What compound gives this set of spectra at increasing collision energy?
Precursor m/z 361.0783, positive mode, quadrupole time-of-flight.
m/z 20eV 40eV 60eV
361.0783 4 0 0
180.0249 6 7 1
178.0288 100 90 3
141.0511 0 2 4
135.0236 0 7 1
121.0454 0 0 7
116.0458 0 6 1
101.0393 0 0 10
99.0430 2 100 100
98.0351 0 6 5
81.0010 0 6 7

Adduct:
[M+H]+
Best-fit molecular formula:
C13H14F2N4O4S
SMILES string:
CS(=O)(=O)Cc1noc(NC(=O)NCCc2cc(F)ccc2F)n1
